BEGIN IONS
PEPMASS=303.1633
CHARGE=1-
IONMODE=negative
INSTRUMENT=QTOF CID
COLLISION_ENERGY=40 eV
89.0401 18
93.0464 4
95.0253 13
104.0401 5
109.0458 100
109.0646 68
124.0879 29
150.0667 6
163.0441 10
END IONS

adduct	[M-H]-
formula	C16H21FN4O
groups	urea, benzene ring, pyrazole, aryl fluoride
smiles	CCc1nn(C)cc1NC(=O)NC(C)c1ccc(C)c(F)c1
